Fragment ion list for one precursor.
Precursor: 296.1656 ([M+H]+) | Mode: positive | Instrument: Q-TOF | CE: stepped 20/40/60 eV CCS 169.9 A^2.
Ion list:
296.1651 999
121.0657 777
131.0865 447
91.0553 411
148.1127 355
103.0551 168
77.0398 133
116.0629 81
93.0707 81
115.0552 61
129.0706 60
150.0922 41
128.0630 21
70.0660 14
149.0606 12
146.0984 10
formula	C19H21NO2
smiles	CC(C(=O)N1CCCC1c1ccccc1)c1cccc(O)c1
name	2-(3-hydroxyphenyl)-1-(2-phenylpyrrolidin-1-yl)propan-1-one
